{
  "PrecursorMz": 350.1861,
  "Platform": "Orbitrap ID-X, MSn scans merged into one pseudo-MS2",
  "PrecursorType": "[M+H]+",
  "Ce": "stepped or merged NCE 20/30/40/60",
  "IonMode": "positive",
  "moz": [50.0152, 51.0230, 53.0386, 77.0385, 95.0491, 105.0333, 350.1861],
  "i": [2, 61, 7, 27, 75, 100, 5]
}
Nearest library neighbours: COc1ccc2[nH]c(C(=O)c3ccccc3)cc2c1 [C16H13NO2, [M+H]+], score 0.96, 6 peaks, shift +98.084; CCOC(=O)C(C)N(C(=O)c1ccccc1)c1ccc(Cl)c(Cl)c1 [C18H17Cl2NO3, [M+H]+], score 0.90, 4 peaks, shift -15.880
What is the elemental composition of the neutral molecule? C21H23N3O2
Compound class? N-alkylindoles
Q: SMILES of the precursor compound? C(CCCCC)n1c(O)c(N=NC(=O)c2ccccc2)c2ccccc21
